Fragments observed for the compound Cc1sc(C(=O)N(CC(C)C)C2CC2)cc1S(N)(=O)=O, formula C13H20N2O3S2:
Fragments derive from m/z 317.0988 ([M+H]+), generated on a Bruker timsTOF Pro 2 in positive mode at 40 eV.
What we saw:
68.980 -> 2.2
94.995 -> 81.8
110.991 -> 2.4
122.991 -> 15.6
130.963 -> 4.4
138.985 -> 7.4
157.950 -> 8.5
158.957 -> 18.6
186.952 -> 100.0
203.979 -> 89.8
